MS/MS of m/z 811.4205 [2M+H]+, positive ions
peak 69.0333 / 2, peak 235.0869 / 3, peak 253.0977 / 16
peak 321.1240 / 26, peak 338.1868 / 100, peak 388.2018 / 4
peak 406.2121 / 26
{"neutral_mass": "405.2052", "formula": "C24H27N3O3", "precursor_ion": "C48H55N6O6+", "groups": "amide; benzene ring; piperidine", "name": "3-cyclopropaneamido-N-{[3-(piperidine-1-carbonyl)phenyl]methyl}benzamide", "smiles": "O=C(NCc1cccc(C(=O)N2CCCCC2)c1)c1cccc(NC(=O)C2CC2)c1", "instrument": "Bruker timsTOF Pro 2", "collision_energy": "60 eV", "ccs": "277.3"}
